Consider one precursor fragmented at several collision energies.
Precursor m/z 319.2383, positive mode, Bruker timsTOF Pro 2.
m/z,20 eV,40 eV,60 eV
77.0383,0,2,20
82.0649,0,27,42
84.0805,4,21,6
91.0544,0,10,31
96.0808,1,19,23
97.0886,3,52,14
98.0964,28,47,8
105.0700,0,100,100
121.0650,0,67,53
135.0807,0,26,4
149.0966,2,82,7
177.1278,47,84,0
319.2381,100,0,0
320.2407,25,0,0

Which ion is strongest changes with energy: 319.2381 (C19H31N2O2+) at the low end, 105.0700 (C8H9+) at the high end.
1. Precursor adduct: [M+H]+
2. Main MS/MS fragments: 177.1278 C12H17O+, 149.0966 C10H13O+, 135.0807 C9H11O+, 121.0650 C8H9O+, 105.0700 C8H9+, 98.0964 C6H12N+, 97.0886 C6H11N+, 96.0808 C6H10N+
3. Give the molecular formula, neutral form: C19H30N2O2
4. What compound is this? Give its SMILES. Cc1ccc(C(C)C)c(OC(C)C(=O)N2CCC(N)CC2C)c1
